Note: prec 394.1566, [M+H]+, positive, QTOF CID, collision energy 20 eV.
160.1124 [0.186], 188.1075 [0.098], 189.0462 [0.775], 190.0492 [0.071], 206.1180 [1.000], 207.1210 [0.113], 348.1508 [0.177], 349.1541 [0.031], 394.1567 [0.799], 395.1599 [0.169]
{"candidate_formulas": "C24H24ClNO2 (-0.6 ppm), C22H20FN3O3 (+1.2 ppm), C11H29Cl2N7O2S (+3.2 ppm), C16H25ClFN3O5 (+6.7 ppm); 122 CHNOPSFCl formulas within 10 ppm", "formula": "C22H20FN3O3", "rdbe": "14", "groups": "carboxylic acid, amide, benzene ring, piperidine, pyrazole, aryl fluoride", "smiles": "O=C(c1c[nH]nc1-c1ccc(F)cc1)N1CCC(C(=O)O)(c2ccccc2)CC1"}
